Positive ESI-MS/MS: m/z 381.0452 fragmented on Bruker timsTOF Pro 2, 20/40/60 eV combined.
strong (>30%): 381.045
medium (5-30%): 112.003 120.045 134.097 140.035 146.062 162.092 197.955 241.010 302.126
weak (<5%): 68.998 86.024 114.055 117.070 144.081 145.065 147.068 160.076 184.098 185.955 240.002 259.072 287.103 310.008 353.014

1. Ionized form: [M+H]+
2. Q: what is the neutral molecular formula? C16H17BrN2O4
3. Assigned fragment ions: 302.126 C16H18N2O4+, 140.035 C6H6NO3+, 112.003 C4H2NO3+
4. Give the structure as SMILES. CCOc1cc(C(=O)N2CC(C)(C)Oc3cc(Br)ccc32)on1
